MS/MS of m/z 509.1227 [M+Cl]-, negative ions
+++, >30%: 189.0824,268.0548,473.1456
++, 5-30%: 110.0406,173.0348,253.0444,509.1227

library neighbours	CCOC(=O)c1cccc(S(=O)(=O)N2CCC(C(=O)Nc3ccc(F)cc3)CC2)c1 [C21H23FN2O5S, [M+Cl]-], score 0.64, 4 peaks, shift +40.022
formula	C23H24F2N4O3S
fragments	473.1456 C23H23F2N4O3S-; 110.0406 C6H5FN-
rdbe	13
smiles	Cc1nn(-c2ccc(F)cc2)c(C)c1S(=O)(=O)N1CCC(C(=O)Nc2ccccc2F)CC1
instrument	Orbitrap ID-X
collision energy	NCE 15/20/60 merged
